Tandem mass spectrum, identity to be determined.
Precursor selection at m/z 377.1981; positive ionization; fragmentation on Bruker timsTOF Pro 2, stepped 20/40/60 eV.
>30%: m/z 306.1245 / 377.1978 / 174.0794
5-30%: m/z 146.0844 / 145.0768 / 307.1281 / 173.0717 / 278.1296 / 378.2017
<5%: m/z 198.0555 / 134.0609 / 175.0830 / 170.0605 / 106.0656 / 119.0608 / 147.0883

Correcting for [M+H]+, the parent compound comes out at 377.1981 - 1.0073 = 376.1908 Da.
Elemental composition C22H24N4O2 (+2.4 ppm, RDBE 13), picked from 69 formulas within 10 ppm.
Can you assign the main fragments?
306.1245 C18H16N3O2+, loss of pyrrolidine (C4H9N)
278.1296 C17H16N3O+, loss of C5H9NO
174.0794 C10H10N2O+, loss of C12H15N2O
173.0717 C10H9N2O+, loss of C12H16N2O
146.0844 C9H10N2+, loss of C13H15N2O2
145.0768 C9H9N2+, loss of C13H16N2O2
134.0609 C8H8NO+, loss of C14H17N3O
Substructure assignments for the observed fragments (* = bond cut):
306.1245 *C(=O)c1cccc(NCc2cc(=O)n3cccc(C)c3n2)c1C
278.1296 *c1cccc(NCc2cc(=O)n3cccc(C)c3n2)c1C
174.0794 *Cc1cc(=O)n2cccc(C)c2n1
173.0717 *Cc1cc(=O)n2cccc(C)c2n1
Name: 9-methyl-2-({[2-methyl-3-(pyrrolidine-1-carbonyl)phenyl]amino}methyl)-4H-pyrido[1,2-a]pyrimidin-4-one; Formula: C22H24N4O2; SMILES: Cc1c(NCc2cc(=O)n3cccc(C)c3n2)cccc1C(=O)N1CCCC1
